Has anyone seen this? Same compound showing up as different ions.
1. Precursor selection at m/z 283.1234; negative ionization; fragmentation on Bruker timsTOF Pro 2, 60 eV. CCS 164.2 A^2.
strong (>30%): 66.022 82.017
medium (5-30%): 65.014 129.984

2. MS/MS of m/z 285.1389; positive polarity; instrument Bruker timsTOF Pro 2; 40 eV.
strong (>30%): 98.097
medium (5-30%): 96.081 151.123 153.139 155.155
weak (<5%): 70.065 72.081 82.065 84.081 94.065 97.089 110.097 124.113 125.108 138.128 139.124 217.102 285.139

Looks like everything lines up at 284.1307 from 283.1234 as [M-H]-, 284.1316 from 285.1389 as [M+H]+ neutral.
Based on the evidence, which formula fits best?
C12H20N4O2S
Peak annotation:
from the [M-H]- precursor, 129.984 C3H2N2O2S-; 66.022 C3H2N2-; 65.014 C3HN2-
2D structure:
O=S(=O)(c1ncc[nH]1)N1CC2CCCCN2CC1C
